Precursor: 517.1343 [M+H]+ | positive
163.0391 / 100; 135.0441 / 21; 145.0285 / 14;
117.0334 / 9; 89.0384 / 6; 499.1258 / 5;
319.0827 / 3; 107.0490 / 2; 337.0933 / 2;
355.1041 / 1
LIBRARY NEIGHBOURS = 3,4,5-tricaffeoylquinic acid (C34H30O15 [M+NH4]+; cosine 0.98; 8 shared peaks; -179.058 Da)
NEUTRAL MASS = 516.1268
FORMULA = C25H24O12
DIAGNOSTIC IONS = 163.0391 = caffeoyl acylium
CLASS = Organic oxygen compounds > Organooxygen compounds > Alcohols and polyols
GROUPS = carboxylic acid; ester; phenol; alcohol; benzene ring
SMILES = O=C(C=Cc1ccc(O)c(O)c1)OC1CC(O)(C(=O)O)CC(O)C1OC(=O)C=Cc1ccc(O)c(O)c1
MAIN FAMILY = Asteraceae
INSTRUMENT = Orbitrap ID-X
COLLISION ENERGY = NCE 15/20/60 merged
